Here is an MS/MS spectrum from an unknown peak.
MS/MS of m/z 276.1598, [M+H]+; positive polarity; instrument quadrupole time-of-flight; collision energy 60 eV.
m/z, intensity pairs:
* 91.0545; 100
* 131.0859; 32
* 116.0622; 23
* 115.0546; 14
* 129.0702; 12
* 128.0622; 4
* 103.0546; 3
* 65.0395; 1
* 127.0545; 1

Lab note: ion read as [M+H]+, so M = 276.1598 - 1.0073 = 275.1525 Da.
The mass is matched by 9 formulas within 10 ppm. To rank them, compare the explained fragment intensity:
C16H21NO3 +1.4 ppm, 99%
C14H18FN5 -7.6 ppm, 99%
C9H18FN7O2 +7.0 ppm, 91%
C9H21N7OS -1.1 ppm, 53%
C14H23F2NS +2.2 ppm, 53%
Equally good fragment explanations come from C16H21NO3 and C14H18FN5. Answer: C16H21NO3, with +1.4 ppm error and RDBE 7.
Top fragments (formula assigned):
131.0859 C10H11+, loss of C6H11NO3
129.0702 C10H9+, loss of C6H13NO3
116.0622 C9H8+, loss of C7H14NO3
115.0546 C9H7+, loss of C7H15NO3
91.0545 C7H7+, loss of C9H15NO3; benzyl/tropylium
Cleaved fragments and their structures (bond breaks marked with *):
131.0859 *C1CCc2ccccc2C1
129.0702 *C1CCc2ccccc2C1
116.0622 *CCc1ccccc1C*
115.0546 *CCc1ccccc1C*
Structure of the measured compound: 2-methyl-3-[(1,2,3,4-tetrahydronaphthalen-2-yl)formamido]butanoic acid, C16H21NO3, CC(NC(=O)C1CCc2ccccc2C1)C(C)C(=O)O.
